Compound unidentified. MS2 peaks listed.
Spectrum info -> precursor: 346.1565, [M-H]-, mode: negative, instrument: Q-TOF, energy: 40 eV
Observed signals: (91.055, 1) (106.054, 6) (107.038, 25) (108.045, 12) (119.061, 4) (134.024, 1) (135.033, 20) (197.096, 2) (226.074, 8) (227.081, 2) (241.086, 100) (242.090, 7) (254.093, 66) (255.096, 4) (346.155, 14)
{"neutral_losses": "C7H8 (toluene) to 254.093", "formula": "C21H21N3O2", "groups": "amide, aniline nitrogen, benzene ring, pyridine", "smiles": "Cc1ccc(C(=O)Nc2ccc(NCCc3ccccc3)cc2)c(=O)[nH]1"}
